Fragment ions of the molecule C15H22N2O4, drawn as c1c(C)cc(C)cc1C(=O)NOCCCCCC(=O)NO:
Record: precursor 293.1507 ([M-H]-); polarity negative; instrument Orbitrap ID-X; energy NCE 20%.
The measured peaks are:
41.9982 212 CNO-
85.0655 30 C5H9O-
111.0448 36 C6H7O2-
128.0713 91 C6H10NO2-
129.0553 94 C6H9O3-
131.0710 38 C6H11O3-
146.0819 999 C6H12NO3-
148.0764 189 C9H10NO-
149.0603 33 C9H9O2-
164.0712 550 C9H10NO2-
293.1495 941 C15H21N2O4-
